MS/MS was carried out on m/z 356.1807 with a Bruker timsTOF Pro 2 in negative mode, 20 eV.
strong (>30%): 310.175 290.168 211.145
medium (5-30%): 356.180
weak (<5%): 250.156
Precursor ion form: [M+HCOO]-. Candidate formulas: C13H24F3N3O2 (+1.4 ppm), C16H26FN3S (-2.1 ppm), C11H21N9O2 (+2.2 ppm), C10H25N5O6 (+6.5 ppm), C15H31ClFNS (-8.0 ppm); 17 CHNOPSFCl formulas within 10 ppm. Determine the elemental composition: C13H24F3N3O2. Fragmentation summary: 310.175 C13H23F3N3O2-; 290.168 C13H22F2N3O2-; 211.145 C11H19N2O2-. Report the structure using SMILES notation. CN(CCO)C1(CNC(=O)NCC(F)(F)F)CCCCC1.
